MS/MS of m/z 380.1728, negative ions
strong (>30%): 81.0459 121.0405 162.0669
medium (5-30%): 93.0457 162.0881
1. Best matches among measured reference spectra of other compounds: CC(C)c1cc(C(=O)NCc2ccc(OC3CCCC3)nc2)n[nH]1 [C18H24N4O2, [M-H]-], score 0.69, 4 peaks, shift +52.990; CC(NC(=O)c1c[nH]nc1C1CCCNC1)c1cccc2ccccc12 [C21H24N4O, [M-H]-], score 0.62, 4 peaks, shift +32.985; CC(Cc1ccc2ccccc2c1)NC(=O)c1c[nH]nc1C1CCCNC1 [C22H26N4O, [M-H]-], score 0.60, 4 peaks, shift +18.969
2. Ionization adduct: [M-H]-
3. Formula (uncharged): C20H23N5O3
4. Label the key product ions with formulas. 162.0669 C8H8N3O-; 93.0457 C5H5N2-; 81.0459 C4H5N2-
5. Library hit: N-[2-(4-hydroxypiperidin-1-yl)phenyl]-5-[(4-methyl-1H-pyrazol-1-yl)methyl]-1,2-oxazole-3-carboxamide
6. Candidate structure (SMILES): n1oc(Cn2cc(C)cn2)cc1C(=O)Nc1ccccc1N1CCC(O)CC1
7. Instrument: Bruker timsTOF Pro 2
8. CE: 60 eV
9. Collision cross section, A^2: 200.5
